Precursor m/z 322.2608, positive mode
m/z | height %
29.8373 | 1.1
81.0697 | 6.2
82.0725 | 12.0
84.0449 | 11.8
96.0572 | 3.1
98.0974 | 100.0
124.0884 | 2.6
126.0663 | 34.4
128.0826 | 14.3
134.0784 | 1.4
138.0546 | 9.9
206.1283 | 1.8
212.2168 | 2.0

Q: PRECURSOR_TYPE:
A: [M+H-H2O]+
Q: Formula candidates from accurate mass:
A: C14H34FN5O3 (-1.4 ppm), C17H33N5O2 (+2.0 ppm), C12H31F2N9 (-8.7 ppm), C15H32F3N5 (+9.2 ppm); 6 CHNOPSFCl formulas within 10 ppm
Q: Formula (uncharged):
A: C17H33N5O2
Q: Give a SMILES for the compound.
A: C(=O)(NC(CN)CNC(=O)C1(N)CCCCC1)C1(N)CCCCC1
Q: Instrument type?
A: Bruker timsTOF Pro 2
Q: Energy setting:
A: 60 eV
Q: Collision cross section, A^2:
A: 184.4
